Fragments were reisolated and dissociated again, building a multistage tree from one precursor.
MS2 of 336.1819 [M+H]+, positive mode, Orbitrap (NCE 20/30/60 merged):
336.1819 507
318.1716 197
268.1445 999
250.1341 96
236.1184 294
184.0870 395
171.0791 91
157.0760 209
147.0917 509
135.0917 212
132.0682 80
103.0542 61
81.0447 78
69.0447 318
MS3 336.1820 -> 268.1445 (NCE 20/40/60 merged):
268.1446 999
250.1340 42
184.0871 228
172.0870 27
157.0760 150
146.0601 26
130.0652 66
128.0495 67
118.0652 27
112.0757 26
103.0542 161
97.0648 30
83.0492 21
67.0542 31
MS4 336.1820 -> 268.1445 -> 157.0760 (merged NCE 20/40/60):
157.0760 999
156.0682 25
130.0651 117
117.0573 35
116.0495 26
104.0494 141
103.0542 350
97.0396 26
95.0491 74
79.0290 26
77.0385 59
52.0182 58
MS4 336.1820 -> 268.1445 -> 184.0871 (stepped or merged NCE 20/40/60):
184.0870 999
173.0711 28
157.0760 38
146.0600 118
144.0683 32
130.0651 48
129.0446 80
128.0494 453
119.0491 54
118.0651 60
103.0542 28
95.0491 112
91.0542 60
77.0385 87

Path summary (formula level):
C19H22N5O+ -(C3H4N2)-> C16H18N3O+ -(C6H9NO)-> C10H9N2+
C19H22N5O+ -(C3H4N2)-> C16H18N3O+ -(C5H8O)-> C11H10N3+
Question: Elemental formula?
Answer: C19H21N5O
Question: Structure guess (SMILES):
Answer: OC(c1ncc[nH]1)C1CCN(c2cnc(-c3ccccc3)cn2)CC1
